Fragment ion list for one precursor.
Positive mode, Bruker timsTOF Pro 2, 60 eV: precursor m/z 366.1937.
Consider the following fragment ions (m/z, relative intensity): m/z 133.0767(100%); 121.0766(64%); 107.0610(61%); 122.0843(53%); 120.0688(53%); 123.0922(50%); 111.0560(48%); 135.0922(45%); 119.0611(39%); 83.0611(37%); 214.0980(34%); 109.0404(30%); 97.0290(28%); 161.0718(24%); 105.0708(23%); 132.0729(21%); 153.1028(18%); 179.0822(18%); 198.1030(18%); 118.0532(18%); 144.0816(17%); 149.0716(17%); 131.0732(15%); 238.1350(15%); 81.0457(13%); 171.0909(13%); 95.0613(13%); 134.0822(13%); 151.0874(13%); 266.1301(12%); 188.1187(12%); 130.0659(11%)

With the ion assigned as [M+H]+, the free molecule has mass 366.1937 - 1.0073 = 365.1864.
A 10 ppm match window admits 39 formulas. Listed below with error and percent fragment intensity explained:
C17H24FN5O3 +0.3 ppm, 94%
C18H28N3O3P -1.1 ppm, 95%
C20H23N5O2 +3.4 ppm, 95%
C17H27N5O2S -5.8 ppm, 96%
Equal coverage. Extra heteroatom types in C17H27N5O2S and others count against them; C20H23N5O2 stands (+3.4 ppm, RDBE 12).
Going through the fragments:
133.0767 C8H9N2+, loss of C12H15N3O2
122.0843 C7H10N2+, loss of C13H14N3O2
121.0766 C7H9N2+, loss of C13H15N3O2
120.0688 C7H8N2+, loss of C13H16N3O2
107.0610 C6H7N2+, loss of C14H17N3O2
Pretty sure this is Cc1cc(C)cc(-c2cc(NC(=O)C3CCOC3c3nccn3C)[nH]n2)c1 - formula checks out as C20H23N5O2.
Because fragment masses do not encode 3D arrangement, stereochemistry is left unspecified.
